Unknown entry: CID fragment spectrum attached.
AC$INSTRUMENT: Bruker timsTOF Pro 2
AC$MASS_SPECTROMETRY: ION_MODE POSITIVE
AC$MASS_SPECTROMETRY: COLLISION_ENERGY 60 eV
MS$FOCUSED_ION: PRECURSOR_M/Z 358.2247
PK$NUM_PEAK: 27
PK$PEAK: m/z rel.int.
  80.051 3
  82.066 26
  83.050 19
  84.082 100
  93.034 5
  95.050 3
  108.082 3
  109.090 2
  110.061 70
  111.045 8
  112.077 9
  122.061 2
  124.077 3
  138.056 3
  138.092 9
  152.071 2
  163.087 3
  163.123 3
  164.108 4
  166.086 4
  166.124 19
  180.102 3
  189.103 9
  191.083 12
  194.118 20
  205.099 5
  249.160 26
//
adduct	[M+H]+
formula	C19H27N5O2
smiles	CCc1noc(CC)c1CC(=O)N1CCCC1Cn1cc(C2CC2)nn1
